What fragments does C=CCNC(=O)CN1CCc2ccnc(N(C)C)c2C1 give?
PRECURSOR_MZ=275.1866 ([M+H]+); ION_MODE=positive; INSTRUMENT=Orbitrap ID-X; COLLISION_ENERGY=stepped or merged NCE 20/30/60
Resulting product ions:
275.187:100[C15H23N4O+] 190.134:84[C11H16N3+] 204.113:45[C11H14N3O+] 149.107:37[C9H13N2+] 70.065:27[C4H8N+] 161.107:19[C10H13N2+] 120.080:11[C8H10N+] 148.050:10 163.123:10[C10H15N2+] 147.091:8[C9H11N2+] 127.086:8[C6H11N2O+] 151.123:8[C9H15N2+] 202.098:8[C11H12N3O+] 133.076:6[C8H9N2+]
